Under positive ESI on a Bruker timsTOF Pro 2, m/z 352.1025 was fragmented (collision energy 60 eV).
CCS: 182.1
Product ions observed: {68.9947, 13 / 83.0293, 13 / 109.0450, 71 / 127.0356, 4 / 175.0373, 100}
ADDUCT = [M+H]+
FRAGMENTS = 175.0373 C8H6F3O+; 127.0356 C7H5F2+; 68.9947 CF3+
FORMULA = C15H12F3N5O2
GROUPS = amide; benzene ring; pyridine; trifluoromethyl
SMILES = c12nnn(C)c1nccc2C(=O)NCc1ccc(OC(F)(F)F)cc1
NAME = 3-methyl-N-{[4-(trifluoromethoxy)phenyl]methyl}-3H-[1,2,3]triazolo[4,5-b]pyridine-7-carboxamide
